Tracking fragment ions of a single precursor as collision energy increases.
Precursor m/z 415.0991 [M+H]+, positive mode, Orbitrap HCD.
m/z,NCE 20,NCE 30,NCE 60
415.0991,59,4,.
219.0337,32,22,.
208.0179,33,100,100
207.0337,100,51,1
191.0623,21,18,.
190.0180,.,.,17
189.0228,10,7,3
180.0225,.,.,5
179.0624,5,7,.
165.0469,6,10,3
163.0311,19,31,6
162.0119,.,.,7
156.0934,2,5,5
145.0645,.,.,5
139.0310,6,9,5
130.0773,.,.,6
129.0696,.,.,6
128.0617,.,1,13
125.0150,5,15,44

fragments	219.0337 C9H7N4OS+; 207.0337 C8H7N4OS+; 191.0623 C12H12Cl+; 190.0180 C11H7ClO+; 163.0311 C10H8Cl+; 128.0617 C10H8+; 125.0150 C7H6Cl+
formula	C20H19ClN4O2S
smiles	O=C(NCC1(c2cccc(Cl)c2)CCOCC1)c1csc(-c2cnccn2)n1
